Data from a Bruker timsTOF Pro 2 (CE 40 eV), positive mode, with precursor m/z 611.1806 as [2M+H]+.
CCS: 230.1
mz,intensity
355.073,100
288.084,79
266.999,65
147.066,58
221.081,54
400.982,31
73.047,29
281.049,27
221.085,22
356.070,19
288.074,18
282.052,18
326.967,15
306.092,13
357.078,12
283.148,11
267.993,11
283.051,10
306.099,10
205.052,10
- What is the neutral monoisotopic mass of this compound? 305.0863
- Predicted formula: C16H13F2NO3
- Hydrogen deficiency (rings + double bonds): 10
- Suggested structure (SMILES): O=C(Cc1cc(F)ccc1F)NCc1cccc(C(=O)O)c1
